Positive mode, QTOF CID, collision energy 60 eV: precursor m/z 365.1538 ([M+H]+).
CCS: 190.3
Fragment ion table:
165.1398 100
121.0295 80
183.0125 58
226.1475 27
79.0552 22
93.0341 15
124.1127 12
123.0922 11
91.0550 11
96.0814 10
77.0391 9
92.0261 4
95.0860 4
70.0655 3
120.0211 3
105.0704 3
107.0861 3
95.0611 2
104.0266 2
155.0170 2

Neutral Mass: 364.1457
Fragments: 183.0125 C8H7O3S+, 165.1398 C10H17N2+, 124.1127 C8H14N+, 93.0341 C6H5O+, 79.0552 C6H7+
Formula: C18H24N2O4S
Rdbe: 8
Smiles: CC(=O)N1CCCC1C1CCCN1C(=O)c1ccc(S(C)(=O)=O)cc1
Name: 1-[1'-(4-methanesulfonylbenzoyl)-[2,2'-bipyrrolidin]-1-yl]ethan-1-one
